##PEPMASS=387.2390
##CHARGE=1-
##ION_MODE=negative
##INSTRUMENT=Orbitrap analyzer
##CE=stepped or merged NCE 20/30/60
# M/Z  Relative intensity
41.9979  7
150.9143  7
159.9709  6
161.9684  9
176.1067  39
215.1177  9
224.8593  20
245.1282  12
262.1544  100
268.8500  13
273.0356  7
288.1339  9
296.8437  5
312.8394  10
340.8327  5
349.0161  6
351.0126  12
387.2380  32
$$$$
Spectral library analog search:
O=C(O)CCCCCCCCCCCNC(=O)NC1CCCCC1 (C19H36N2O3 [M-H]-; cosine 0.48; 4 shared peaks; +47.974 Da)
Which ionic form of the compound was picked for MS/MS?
[M-H]-
Top-ranked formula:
C21H32N4O3
Major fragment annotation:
288.1339 C15H18N3O3-, 262.1544 C14H20N3O2-, 245.1282 C14H17N2O2-, 215.1177 C13H15N2O-, 41.9979 CNO-
Which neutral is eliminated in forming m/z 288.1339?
C6H13N
Substructures:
amide, urea, benzene ring
Structure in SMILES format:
CC(C)(C)C(=O)Nc1ccc(C(=O)NCCNC(=O)NC2CCCCC2)cc1
